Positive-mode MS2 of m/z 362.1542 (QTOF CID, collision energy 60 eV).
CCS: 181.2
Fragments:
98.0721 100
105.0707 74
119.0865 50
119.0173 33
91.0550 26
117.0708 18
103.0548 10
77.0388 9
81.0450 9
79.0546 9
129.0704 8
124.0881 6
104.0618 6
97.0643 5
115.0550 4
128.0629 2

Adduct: [M+H]+
Neutral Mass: 361.1460
Formula: C18H23N3O3S
Diagnostic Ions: 91.0550 = benzyl/tropylium, 77.0388 = phenyl
Smiles: c1(CCC(=O)Nc2cc(C)nn2C2CCS(=O)(=O)C2)cccc(C)c1
